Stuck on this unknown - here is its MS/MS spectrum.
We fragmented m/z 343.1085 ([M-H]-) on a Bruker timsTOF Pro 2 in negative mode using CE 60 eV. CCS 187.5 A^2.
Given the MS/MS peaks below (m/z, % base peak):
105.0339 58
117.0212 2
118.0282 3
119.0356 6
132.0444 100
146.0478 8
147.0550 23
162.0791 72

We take [M-H]-, so the intact neutral weighs 343.1085 + 1.0073 = 344.1158 Da.
81 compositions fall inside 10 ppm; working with C16H17ClN6O (+1.6 ppm; RDBE 11).
Which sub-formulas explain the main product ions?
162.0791 C7H8N5-, loss of C9H8ClNO
146.0478 C6H4N5-, loss of C10H12ClNO
132.0444 C8H6NO-, loss of C8H10ClN5
119.0356 C5H3N4-, loss of C11H13ClN2O
Conclusion: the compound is c1cc(NC(=O)Cn2cnc3c(N(C)C)ncnc32)cc(Cl)c1C, formula C16H17ClN6O.
